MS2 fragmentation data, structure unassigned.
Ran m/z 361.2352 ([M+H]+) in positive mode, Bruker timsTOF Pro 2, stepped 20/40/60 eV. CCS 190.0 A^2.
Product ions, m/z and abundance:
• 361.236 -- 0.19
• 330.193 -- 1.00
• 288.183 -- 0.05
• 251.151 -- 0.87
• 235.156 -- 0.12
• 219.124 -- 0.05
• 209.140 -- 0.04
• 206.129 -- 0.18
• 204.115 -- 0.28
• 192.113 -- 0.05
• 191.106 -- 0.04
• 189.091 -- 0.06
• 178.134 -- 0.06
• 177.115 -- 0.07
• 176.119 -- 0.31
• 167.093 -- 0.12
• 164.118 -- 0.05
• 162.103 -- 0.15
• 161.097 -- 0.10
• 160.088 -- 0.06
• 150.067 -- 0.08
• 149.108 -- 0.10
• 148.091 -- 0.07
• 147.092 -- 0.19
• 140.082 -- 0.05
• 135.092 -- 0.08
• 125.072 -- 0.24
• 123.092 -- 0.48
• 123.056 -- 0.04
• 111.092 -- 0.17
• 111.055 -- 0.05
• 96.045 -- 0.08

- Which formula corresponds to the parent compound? C18H28N6O2
- Tentative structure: CN1C(=O)CC(NCc2noc(C(C)(C)C)n2)C1c1c(C)nn(C)c1C
